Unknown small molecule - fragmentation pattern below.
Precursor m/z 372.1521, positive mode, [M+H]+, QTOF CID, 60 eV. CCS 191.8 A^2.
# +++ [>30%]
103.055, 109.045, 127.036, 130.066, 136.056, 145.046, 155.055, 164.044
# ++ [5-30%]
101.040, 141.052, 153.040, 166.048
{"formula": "C20H19F2N3O2", "smiles": "CC(NC(=O)N1CCOC(c2ccc(F)c(F)c2)C1)c1cccc(C#N)c1"}
